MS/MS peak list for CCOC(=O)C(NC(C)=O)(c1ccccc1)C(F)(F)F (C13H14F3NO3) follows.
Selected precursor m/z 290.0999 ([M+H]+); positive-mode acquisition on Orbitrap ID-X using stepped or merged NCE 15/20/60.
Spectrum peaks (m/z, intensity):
43.0177 67
79.0538 155
104.0491 232
109.0444 54
127.0350 70
139.0350 413
155.0299 105
174.0524 516
183.0250 110
203.0314 134
221.0804 82
231.0629 212
244.0582 33
248.0894 999
